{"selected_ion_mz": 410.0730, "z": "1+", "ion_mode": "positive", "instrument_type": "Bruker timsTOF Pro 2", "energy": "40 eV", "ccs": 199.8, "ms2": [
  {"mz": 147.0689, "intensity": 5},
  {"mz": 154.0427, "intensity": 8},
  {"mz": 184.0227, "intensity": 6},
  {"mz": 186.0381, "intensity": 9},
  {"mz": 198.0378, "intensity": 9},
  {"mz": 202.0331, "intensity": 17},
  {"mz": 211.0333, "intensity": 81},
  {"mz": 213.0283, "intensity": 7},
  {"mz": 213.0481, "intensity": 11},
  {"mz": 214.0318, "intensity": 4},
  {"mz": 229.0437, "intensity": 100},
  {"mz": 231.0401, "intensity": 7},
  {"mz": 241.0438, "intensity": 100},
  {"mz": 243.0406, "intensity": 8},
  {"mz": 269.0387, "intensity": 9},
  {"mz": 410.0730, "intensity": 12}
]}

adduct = [M+H]+
neutral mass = 409.0652
formula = C21H16ClN3O2S
rdbe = 15
groups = amide, benzene ring, thiophene, pyrimidine, aryl chloride
smiles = N(C(=O)Cn1cnc2scc(-c3ccccc3)c2c1=O)c1cc(Cl)ccc1C
name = N-(5-chloro-2-methylphenyl)-2-{4-oxo-5-phenyl-3H,4H-thieno[2,3-d]pyrimidin-3-yl}acetamide
